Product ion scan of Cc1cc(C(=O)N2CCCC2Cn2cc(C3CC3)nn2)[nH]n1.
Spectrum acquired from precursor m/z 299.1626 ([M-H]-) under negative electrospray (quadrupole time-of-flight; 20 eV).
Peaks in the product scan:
108.0560	100 = C5H6N3-
124.0506	7 = C5H6N3O-
190.0977	28 = C10H12N3O-
299.1620	38 = C15H19N6O-
Ion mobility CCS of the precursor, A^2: 197.9
